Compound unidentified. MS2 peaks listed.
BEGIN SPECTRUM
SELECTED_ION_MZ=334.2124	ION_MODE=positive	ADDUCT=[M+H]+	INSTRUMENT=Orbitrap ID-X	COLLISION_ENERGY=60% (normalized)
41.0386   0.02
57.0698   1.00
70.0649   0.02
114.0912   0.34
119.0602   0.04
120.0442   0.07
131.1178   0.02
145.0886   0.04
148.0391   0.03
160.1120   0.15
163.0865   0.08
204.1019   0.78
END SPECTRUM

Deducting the [M+H]+ adduct from the precursor gives 334.2124 - 1.0073 = 333.2051 Da.
Mass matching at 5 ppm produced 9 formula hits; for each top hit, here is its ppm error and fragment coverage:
C18H27N3O3 -0.4 ppm, 100%
C13H28ClN7O +2.2 ppm, 84%
C11H27N9OS -2.4 ppm, 84%
C12H28N7O2P +2.7 ppm, 55%
C11H24FN9O2 +4.3 ppm, 86%
Note: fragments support C18H27N3O3 best. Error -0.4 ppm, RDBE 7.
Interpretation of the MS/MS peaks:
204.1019 C12H14NO2+, loss of C6H14N2O
163.0865 C9H11N2O+, loss of C9H17NO2
160.1120 C11H14N+, loss of C7H14N2O3
145.0886 C10H11N+, loss of C8H17N2O3
120.0442 C7H6NO+, loss of C11H22N2O2
119.0602 C7H7N2+, loss of C11H21NO3
114.0912 C6H12NO+, loss of C12H16N2O2
57.0698 C4H9+, loss of C14H19N3O3; butyl cation
What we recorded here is 2-[(2,2-dimethylpropanoyl)amino]-N-[2-(4-morpholinyl)ethyl]benzamide, with formula C18H27N3O3 and SMILES CC(C)(C)C(=O)Nc1ccccc1C(=O)NCCN1CCOCC1.
